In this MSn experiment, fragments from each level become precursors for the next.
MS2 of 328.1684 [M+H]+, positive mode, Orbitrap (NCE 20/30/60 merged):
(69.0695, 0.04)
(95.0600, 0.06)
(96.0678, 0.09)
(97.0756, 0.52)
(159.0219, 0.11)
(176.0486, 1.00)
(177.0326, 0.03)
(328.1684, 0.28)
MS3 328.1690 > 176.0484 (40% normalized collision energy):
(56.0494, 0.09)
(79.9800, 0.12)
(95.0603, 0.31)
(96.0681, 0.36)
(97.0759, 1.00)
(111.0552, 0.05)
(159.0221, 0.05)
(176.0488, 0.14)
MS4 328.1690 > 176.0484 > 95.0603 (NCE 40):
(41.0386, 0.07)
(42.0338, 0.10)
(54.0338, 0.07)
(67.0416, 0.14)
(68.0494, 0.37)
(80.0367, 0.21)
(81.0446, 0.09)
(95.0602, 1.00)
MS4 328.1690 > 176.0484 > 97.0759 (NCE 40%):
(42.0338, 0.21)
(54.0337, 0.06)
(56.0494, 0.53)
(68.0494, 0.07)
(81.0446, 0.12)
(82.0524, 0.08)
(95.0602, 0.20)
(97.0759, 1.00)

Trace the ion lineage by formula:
C15H26N3O3S+ -(C10H16O)-> C5H10N3O2S+ -(H3NO2S)-> C5H7N2+
C15H26N3O3S+ -(C10H16O)-> C5H10N3O2S+ -(HNO2S)-> C5H9N2+
{"formula": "C15H25N3O3S", "smiles": "Cc1nn(C)cc1S(=O)(=O)NC(=O)CC1CCC(C)(C)CC1"}
